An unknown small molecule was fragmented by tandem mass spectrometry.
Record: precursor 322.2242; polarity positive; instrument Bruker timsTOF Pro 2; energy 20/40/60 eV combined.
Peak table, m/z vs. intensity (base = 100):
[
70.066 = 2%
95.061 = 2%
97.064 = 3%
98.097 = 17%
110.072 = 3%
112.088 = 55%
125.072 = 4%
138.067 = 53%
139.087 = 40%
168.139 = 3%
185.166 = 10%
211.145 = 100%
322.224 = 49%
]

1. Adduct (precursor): [M+H]+
2. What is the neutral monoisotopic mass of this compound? 321.2165
3. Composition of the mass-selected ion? C16H28N5O2+
4. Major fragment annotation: 211.145 C11H19N2O2+, 185.166 C10H21N2O+, 139.087 C7H11N2O+, 138.067 C6H8N3O+, 125.072 C6H9N2O+, 112.088 C5H10N3+, 98.097 C6H12N+, 97.064 C6H9O+
5. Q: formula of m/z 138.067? C6H8N3O+
6. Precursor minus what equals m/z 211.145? C5H9N3
7. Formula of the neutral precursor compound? C16H27N5O2
8. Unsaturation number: 6
9. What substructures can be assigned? tertiary amine; urea; piperidine; pyrazole
10. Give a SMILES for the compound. Cc1cc(NC(=O)NC2CCN(CC3CCOC3)CC2)n(C)n1
